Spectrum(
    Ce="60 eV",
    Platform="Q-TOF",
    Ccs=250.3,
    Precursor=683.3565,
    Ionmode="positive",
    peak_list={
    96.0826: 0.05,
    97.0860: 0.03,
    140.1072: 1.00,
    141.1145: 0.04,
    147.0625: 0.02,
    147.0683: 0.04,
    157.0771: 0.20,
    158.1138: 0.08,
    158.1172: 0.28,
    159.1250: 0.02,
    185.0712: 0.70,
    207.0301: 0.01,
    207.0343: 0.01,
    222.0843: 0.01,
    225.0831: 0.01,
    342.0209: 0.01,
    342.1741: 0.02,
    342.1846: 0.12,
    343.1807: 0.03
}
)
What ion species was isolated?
[2M+H]+
Theoretical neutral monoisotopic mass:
341.1739
Which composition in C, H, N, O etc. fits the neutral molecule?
C19H23N3O3
Groups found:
carboxylic acid, amide, benzene ring, piperidine, pyrazole
Give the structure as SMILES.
O=C(O)CCC1CCCN(C(=O)Cc2ccc(-n3cccn3)cc2)C1
